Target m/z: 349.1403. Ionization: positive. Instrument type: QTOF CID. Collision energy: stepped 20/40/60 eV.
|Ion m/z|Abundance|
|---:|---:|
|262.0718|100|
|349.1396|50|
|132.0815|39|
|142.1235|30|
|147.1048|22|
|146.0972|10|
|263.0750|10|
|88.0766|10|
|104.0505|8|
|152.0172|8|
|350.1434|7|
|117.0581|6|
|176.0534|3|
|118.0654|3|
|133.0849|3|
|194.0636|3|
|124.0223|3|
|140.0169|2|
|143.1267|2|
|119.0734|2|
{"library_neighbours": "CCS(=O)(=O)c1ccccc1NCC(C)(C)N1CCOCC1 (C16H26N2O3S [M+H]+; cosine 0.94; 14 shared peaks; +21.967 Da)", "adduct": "[M+H]+", "neutral_mass": "348.1319", "formula": "C15H22F2N2O3S", "neutral_losses": "C4H9NO (morpholine) to 262.0718", "smiles": "CC(C)(CNc1ccccc1S(=O)(=O)C(F)F)N1CCOCC1", "name": "2-difluoromethanesulfonyl-N-[2-methyl-2-(morpholin-4-yl)propyl]aniline"}
